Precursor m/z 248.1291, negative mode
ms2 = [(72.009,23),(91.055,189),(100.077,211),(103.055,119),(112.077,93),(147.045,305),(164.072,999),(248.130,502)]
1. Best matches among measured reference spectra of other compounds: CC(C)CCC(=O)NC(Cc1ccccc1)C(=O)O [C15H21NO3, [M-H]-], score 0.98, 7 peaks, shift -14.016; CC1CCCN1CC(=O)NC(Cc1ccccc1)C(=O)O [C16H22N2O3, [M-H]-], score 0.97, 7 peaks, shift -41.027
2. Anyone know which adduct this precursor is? [M-H]-
3. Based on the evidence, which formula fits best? C14H19NO3
4. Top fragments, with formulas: 164.072 C9H10NO2-, 147.045 C9H7O2-, 112.077 C6H10NO-, 103.055 C8H7-, 100.077 C5H10NO-, 91.055 C7H7-
5. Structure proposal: CCCCC(=O)NC(Cc1ccccc1)C(=O)O
6. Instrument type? Bruker timsTOF Pro 2
7. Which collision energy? 20/40/60 eV combined
8. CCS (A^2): 162.1
